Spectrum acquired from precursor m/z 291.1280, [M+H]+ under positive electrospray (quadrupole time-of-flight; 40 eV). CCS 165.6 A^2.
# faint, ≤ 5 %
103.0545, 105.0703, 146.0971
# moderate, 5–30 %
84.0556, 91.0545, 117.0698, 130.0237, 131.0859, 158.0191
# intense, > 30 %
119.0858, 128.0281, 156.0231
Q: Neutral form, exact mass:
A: 290.1201
Q: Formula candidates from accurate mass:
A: C9H21F2N2O4P (+0.1 ppm), C14H18N4OS (+2.0 ppm), C19H15FN2 (-4.1 ppm), C8H20F2N4O3S (-5.8 ppm), C16H19ClN2O (+7.4 ppm); 29 CHNOPSFCl formulas within 10 ppm
Q: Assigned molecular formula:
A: C14H18N4OS
Q: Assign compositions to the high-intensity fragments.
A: 156.0231 C5H6N3OS+, 128.0281 C4H6N3S+, 119.0858 C9H11+
Q: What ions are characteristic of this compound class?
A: 91.0545 = benzyl/tropylium
Q: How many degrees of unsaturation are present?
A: 8
Q: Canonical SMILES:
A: Cc1ccccc1CCNC(=O)CSc1nncn1C
Q: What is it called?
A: 2-[(4-methyl-4H-1,2,4-triazol-3-yl)sulfanyl]-N-[2-(2-methylphenyl)ethyl]acetamide
